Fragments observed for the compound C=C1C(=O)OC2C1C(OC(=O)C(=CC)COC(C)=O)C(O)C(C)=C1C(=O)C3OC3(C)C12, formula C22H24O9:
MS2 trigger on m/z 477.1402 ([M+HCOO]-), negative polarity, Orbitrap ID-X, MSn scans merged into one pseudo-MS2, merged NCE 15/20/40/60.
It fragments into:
x=159.0812 y=16 = C11H11O-
x=173.0968 y=23 = C12H13O-
x=177.0554 y=60 = C10H9O3-
x=185.0605 y=22 = C12H9O2-
x=186.0682 y=76 = C12H10O2-
x=187.0759 y=24 = C12H11O2-
x=201.0915 y=51 = C13H13O2-
x=211.0757 y=16 = C14H11O2-
x=229.0859 y=100 = C14H13O3-
